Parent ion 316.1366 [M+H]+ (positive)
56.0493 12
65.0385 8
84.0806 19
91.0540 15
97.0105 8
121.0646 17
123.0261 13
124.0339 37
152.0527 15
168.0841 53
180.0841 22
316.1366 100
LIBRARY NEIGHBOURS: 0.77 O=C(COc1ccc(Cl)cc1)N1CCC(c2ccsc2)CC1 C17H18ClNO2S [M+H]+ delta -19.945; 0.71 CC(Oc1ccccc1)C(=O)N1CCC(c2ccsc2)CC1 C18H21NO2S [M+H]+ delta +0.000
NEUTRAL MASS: 315.1293
CANDIDATE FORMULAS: C18H21NO2S (+0.1 ppm), C10H23ClFN5OS (-0.8 ppm), C8H19F2N7O2S (+1.3 ppm), C10H25N3O4S2 (+2.1 ppm), C13H22ClN5S (+2.8 ppm); 20 CHNOPSFCl formulas within 5 ppm
FORMULA: C18H21NO2S
FRAGMENTS: 180.0841 C10H14NS+, 168.0841 C9H14NS+, 124.0339 C7H8S+
SMILES: Cc1ccccc1OCC(=O)N1CCC(c2ccsc2)CC1
INSTRUMENT: Orbitrap ID-X, MSn scans merged into one pseudo-MS2
COLLISION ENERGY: NCE 20/30/40/60 merged
